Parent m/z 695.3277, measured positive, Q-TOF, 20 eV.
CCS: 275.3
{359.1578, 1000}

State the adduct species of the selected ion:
[2M+Na]+
Which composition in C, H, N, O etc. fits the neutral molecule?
C17H24N2O5
